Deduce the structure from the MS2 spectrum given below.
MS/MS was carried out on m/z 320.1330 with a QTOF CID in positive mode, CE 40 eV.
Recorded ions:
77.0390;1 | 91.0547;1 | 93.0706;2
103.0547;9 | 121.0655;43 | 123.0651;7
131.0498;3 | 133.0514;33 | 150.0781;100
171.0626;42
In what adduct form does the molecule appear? [M+H]+. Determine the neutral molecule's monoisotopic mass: 319.1245. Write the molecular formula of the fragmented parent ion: C15H16F2N5O+. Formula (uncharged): C15H15F2N5O. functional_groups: aniline nitrogen, benzene ring, pyrazole, pyrimidine. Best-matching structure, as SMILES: CC(Nc1ncnc2nn(C)cc12)c1ccc(OC(F)F)cc1.
